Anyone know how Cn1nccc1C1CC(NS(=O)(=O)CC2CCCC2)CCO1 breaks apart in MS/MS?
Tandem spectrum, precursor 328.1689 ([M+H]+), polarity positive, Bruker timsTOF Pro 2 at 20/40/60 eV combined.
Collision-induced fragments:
ms2:
- [83.050, 5, "C5H7O+"]
- [83.086, 10, "C6H11+"]
- [95.062, 5, "C5H7N2+"]
- [109.077, 100, "C6H9N2+"]
- [121.077, 16, "C7H9N2+"]
- [125.072, 7, "C6H9N2O+"]
- [135.093, 5, "C8H11N2+"]
- [147.092, 4, "C9H11N2+"]
- [165.103, 32, "C9H13N2O+"]
- [190.091, 30, "C8H16NO2S+"]
- [220.101, 55, "C9H18NO3S+"]
- [328.170, 80, "C15H26N3O3S+"]
